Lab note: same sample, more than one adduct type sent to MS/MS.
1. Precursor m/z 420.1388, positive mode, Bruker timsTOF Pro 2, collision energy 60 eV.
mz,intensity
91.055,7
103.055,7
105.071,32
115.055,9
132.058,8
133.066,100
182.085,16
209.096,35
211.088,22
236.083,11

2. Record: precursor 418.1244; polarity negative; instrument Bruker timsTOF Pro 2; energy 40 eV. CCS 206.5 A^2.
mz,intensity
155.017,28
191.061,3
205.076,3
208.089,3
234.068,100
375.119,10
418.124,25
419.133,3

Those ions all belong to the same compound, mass 419.1315 from 420.1388 as [M+H]+; 419.1317 from 418.1244 as [M-H]-.
Which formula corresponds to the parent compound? C23H21N3O3S
Annotate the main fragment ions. from the [M+H]+ precursor, 236.083 C14H10N3O+, 209.096 C15H13O+, 133.066 C9H9O+, 115.055 C9H7+, 105.071 C8H9+
Annotated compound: N-[4-(1H-1,3-benzodiazol-2-yl)phenyl]-2-ethyl-5-methanesulfonylbenzamide
What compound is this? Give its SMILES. CCc1ccc(S(C)(=O)=O)cc1C(=O)Nc1ccc(-c2nc3ccccc3[nH]2)cc1
